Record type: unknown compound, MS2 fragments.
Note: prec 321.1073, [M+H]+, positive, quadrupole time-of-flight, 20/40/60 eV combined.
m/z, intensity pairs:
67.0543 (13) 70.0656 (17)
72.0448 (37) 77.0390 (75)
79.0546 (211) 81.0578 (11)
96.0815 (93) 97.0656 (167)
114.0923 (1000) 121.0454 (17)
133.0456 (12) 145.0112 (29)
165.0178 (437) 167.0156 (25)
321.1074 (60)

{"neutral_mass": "320.0995", "precursor_ion": "C16H18FN2O2S+", "fragments": "165.0178 C9H6FS+; 114.0923 C6H12NO+; 79.0546 C6H7+", "diagnostic_ions": "77.0390 = phenyl", "formula": "C16H17FN2O2S", "rdbe": "9", "groups": "urea; benzene ring; thiophene; aryl fluoride", "smiles": "c1(F)ccc2sc(CNC(=O)NC3CC4CCC3O4)cc2c1"}
